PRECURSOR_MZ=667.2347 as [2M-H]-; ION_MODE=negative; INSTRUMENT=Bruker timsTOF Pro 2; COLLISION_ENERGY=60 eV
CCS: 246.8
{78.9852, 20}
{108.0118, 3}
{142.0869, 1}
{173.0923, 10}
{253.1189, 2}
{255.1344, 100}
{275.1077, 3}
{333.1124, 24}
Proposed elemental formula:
C13H22N2O6S
Formula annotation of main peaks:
333.1124 C13H21N2O6S-, 255.1344 C12H19N2O4-, 173.0923 C7H13N2O3-, 78.9852 CH3O2S-
Contained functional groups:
carboxylic acid, amide, sulfonamide, morpholine
Identify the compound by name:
2-(N-{[4-(2-cyclopropylacetyl)morpholin-2-yl]methyl}methanesulfonamido)acetic acid
Structure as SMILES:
CS(=O)(=O)N(CC(=O)O)CC1CN(C(=O)CC2CC2)CCO1
